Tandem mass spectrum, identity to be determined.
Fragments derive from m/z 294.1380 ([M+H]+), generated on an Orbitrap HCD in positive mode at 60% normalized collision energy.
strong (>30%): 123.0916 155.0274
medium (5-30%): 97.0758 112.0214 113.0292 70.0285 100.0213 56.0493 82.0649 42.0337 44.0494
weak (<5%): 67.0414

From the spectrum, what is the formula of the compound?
C13H19N5OS
Structure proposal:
Cc1ncc(CNC(=O)NC(C)c2cnn(C)c2C)s1
